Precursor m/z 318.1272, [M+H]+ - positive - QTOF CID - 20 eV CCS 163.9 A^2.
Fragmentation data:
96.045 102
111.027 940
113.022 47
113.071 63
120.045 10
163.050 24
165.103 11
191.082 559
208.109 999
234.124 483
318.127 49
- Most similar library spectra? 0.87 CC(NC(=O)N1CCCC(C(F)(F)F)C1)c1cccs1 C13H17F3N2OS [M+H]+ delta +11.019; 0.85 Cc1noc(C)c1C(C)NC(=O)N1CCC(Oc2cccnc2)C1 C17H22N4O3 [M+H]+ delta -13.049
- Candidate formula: C16H19N3O2S
- Annotation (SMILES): CC(NC(=O)N1CCC(Oc2cccnc2)C1)c1cccs1
